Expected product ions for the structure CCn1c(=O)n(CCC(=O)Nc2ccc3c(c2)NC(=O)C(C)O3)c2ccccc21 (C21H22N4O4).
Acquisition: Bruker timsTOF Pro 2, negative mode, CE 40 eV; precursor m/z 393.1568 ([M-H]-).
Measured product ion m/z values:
large: 161.072 [C9H9N2O-]
medium: 393.158 [C21H21N4O4-] 365.155 349.131 [C19H17N4O3-] 339.148 [C18H19N4O3-] 231.077 [C12H11N2O3-] 203.046 [C10H7N2O3-] 175.051 [C9H7N2O2-] 133.040 [C7H5N2O-]
small: 337.131 [C18H17N4O3-] 323.129 203.082 [C11H11N2O2-] 132.032
